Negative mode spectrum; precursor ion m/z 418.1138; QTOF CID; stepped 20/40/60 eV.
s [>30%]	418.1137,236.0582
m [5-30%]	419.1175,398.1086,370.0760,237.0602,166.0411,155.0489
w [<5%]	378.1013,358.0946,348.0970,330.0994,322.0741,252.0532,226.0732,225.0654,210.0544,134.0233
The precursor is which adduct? [M-H]-
Any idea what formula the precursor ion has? C19H15F3N5O3-
Formula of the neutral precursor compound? C19H16F3N5O3
Which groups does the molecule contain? amide, benzene ring, pyrazole, pyrimidine, trifluoromethyl
Connectivity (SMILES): O=C(Nc1ccc(-n2ncc3c(=O)[nH]cnc32)cc1)C1C2CCC(O2)C1C(F)(F)F
